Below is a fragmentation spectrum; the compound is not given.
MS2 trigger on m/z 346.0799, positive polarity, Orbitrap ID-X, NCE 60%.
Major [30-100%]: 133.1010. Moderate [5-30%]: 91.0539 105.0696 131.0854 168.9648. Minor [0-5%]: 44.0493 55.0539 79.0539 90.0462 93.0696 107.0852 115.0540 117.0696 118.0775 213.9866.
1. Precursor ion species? [M+H]+
2. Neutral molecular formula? C18H20BrNO
3. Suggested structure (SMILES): Cc1ccc(C)c(C(C)NC(=O)Cc2ccc(Br)cc2)c1
